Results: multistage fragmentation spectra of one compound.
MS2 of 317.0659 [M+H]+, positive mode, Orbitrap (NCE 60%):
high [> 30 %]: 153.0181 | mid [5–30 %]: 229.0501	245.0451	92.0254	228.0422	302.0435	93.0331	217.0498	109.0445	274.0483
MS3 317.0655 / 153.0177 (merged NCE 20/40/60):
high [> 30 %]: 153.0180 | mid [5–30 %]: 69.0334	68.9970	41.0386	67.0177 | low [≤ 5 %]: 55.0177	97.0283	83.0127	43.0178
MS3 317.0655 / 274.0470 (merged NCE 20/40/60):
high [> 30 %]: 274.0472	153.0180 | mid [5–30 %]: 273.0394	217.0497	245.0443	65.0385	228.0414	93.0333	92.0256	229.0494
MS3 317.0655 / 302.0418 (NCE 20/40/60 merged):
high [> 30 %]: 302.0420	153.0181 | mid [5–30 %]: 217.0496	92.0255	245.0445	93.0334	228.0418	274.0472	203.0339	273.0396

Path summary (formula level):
C16H13O7+, minus C2H3O gives C14H10O6+
C16H13O7+, minus CH3 gives C15H10O7+
Determine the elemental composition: C16H12O7
Proposed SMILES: COc1ccc(-c2oc3cc(O)cc(O)c3c(=O)c2O)cc1O
Best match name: Tamarixetin
Which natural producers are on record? Ginkgo biloba, Chromolaena odorata, Tamarix senegalensis, Tamarix nilotica and others
